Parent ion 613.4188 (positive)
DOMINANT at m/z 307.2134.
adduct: [2M+H]+
formula: C16H26N4O2
instrument: Bruker timsTOF Pro 2
collision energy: 20 eV
ccs: 248.5
